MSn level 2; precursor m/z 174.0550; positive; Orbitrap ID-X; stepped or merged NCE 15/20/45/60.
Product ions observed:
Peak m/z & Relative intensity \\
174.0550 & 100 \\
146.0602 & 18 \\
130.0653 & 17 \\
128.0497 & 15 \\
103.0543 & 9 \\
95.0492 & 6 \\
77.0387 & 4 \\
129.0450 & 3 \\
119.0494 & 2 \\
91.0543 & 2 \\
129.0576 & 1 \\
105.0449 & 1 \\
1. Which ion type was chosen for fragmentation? [M+H]+
2. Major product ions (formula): 146.0602 C9H8NO+, 130.0653 C9H8N+, 128.0497 C9H6N+, 77.0387 C6H5+
3. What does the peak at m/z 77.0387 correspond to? C6H5+
4. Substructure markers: 77.0387 = phenyl
5. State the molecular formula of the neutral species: C10H7NO2
6. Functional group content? carboxylic acid; benzene ring; pyridine
7. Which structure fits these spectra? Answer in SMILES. O=C(O)c1cnc2ccccc2c1
8. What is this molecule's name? Quinoline-3-carboxylic acid
